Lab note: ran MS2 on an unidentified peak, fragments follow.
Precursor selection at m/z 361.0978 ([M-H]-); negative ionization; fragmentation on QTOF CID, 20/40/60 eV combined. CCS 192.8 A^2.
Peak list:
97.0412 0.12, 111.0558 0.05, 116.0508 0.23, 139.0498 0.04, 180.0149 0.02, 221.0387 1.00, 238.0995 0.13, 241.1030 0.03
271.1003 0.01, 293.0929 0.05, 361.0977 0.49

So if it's [M-H]-, the molecule itself is 361.0978 + 1.0073 = 362.1051 Da.
Formula: C16H18N4O4S, +0.6 ppm, RDBE 10 (one of 113 candidates at 10 ppm).
Fragment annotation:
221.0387 C10H9N2O2S-, loss of C6H8N2O2
139.0498 C6H7N2O2-, loss of C10H10N2O2S
116.0508 C8H6N-, loss of C8H11N3O4S
111.0558 C5H7N2O-, loss of C11H10N2O3S
97.0412 C4H5N2O-, loss of C12H12N2O3S
Compound: 3-({[2-(5-ethyl-1,3,4-oxadiazol-2-yl)morpholin-4-yl]sulfonyl}methyl)benzonitrile. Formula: C16H18N4O4S. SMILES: CCc1nnc(C2CN(S(=O)(=O)Cc3cccc(C#N)c3)CCO2)o1.
The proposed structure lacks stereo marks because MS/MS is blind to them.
